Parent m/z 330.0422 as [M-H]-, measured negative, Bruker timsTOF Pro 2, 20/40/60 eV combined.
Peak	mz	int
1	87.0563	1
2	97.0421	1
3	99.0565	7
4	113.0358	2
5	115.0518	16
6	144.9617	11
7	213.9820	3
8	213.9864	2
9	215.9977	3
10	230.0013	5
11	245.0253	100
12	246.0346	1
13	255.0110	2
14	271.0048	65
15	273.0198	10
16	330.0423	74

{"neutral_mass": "331.0490", "formula": "C13H15Cl2N3O3", "smiles": "CNC(=O)C(=O)NCC(=O)NC(C)c1ccc(Cl)c(Cl)c1"}
